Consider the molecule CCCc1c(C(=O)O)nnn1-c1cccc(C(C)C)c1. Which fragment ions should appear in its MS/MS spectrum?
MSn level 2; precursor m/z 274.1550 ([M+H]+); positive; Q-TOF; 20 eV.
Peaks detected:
{158.097, 4} {186.092, 58} {188.144, 100} {256.146, 24} {274.156, 12}.
